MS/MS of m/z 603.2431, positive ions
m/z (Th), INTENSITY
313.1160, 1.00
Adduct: [2M+Na]+
Formula: C15H18N2O4
Instrument: Bruker timsTOF Pro 2
Collision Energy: 20 eV
Ccs: 220.6
